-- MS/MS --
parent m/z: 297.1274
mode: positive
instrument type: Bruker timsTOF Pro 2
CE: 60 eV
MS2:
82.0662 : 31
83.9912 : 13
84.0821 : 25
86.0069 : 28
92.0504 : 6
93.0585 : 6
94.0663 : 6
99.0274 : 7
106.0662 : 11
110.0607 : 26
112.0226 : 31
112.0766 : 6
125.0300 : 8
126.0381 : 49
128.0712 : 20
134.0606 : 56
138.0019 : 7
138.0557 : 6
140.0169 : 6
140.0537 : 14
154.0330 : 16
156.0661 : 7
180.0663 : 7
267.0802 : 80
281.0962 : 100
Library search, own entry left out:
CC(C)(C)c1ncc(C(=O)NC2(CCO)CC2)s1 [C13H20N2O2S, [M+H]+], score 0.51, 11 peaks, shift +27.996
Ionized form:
[M+H]+
What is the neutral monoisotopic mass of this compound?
296.1195
Assigned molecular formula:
C14H20N2O3S
Formula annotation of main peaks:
281.0962 C13H17N2O3S+, 267.0802 C12H15N2O3S+, 126.0381 C6H8NS+, 86.0069 C3H4NS+, 82.0662 C5H8N+
Anything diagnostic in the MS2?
84.0821 = tetrahydropyridinium (piperidine type)
Name:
1-(2-tert-butyl-1,3-thiazole-5-carbonyl)piperidine-4-carboxylic acid
Any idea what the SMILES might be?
CC(C)(C)c1ncc(C(=O)N2CCC(C(=O)O)CC2)s1
